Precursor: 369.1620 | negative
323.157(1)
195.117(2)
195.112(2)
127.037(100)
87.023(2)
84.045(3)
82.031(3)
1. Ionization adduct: [M+HCOO]-
2. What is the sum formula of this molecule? C17H22F2N2O2
3. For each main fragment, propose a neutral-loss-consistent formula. 127.037 C7H5F2-, 84.045 C4H6NO-
4. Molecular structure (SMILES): O=C(Cc1ccc(F)c(F)c1)NC1CCCC1N1CCC(O)C1
5. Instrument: Bruker timsTOF Pro 2
6. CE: 40 eV
7. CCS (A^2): 182.5
